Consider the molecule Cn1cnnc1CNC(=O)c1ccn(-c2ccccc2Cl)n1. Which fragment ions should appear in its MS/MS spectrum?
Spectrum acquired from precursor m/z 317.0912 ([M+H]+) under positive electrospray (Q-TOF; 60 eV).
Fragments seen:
205.017;43[C10H6ClN2O+]  176.014;2  170.049;4  150.011;11  143.037;2  142.053;100[C9H6N2+]  141.045;13[C9H5N2+]  138.011;3  123.000;4  115.042;24  114.035;18  111.000;10[C6H4Cl+]  96.056;3[C4H6N3+]  75.024;2[C6H3+]
Collision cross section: 177.7
